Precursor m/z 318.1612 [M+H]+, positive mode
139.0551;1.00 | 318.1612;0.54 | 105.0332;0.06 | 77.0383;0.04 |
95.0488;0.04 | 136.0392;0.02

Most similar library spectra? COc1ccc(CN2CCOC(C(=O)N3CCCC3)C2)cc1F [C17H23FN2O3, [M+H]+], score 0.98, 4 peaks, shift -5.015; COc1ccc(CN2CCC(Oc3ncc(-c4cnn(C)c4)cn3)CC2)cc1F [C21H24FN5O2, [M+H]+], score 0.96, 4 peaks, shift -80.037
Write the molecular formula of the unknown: C17H20FN3O2
Annotate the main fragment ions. 139.0551 C8H8FO+; 105.0332 C7H5O+; 95.0488 C6H7O+; 77.0383 C6H5+
Fingerprint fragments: 77.0383 = phenyl
Which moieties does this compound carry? lactam; methoxy; benzene ring; pyrazole; aryl fluoride
Elucidated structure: COc1ccc(Cn2cc3c(n2)CC(C)(C)CNC3=O)cc1F
MS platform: Orbitrap ID-X
Collision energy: stepped or merged NCE 20/45/60
